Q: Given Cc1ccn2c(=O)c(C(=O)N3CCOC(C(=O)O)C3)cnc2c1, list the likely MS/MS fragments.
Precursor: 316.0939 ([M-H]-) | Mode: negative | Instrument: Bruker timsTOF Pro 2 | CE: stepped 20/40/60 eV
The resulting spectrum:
107.0622 6%, 130.0514 14%, 131.0614 53%, 156.0567 7%, 159.0567 29%, 198.0675 4%
198.1038 4%, 228.0782 11%, 228.1147 32%, 242.0938 6%, 272.1051 35%, 316.0948 100%
Ion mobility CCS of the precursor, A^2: 178.3
